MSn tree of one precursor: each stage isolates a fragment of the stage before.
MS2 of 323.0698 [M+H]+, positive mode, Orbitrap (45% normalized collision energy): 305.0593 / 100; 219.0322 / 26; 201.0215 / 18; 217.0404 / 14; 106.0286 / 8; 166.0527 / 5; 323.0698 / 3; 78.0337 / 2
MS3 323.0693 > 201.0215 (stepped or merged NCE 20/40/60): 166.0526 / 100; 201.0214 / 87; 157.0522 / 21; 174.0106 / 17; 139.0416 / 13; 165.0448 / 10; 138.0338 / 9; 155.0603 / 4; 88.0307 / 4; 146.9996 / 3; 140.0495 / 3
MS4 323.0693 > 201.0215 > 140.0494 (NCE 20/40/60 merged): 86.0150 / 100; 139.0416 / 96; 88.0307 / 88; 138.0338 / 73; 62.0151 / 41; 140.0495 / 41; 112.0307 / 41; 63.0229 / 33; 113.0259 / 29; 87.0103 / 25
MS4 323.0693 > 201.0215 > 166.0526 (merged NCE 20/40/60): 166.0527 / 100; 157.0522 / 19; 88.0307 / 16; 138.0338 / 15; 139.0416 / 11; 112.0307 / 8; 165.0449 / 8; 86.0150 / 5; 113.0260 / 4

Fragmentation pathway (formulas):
C17H12ClN4O+ -(C6H6N2O)-> C11H6ClN2+ -(CClN)-> C10H6N+
C17H12ClN4O+ -(C6H6N2O)-> C11H6ClN2+ -(Cl)-> C11H6N2+
Which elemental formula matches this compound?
C17H11ClN4O
Class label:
Organoheterocyclic compounds > Indoles and derivatives > Pyridoindoles
Predicted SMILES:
O=C(Nc1cc(Cl)cc2c1[nH]c1cnccc12)c1cccnc1
